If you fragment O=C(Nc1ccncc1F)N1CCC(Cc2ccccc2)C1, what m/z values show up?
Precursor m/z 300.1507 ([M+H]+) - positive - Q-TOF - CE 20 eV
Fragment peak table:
#m/z | Abund
91.055 | 2
114.035 | 8
117.070 | 2
139.031 | 73
143.086 | 4
145.102 | 16
162.128 | 100
188.108 | 11
300.151 | 80
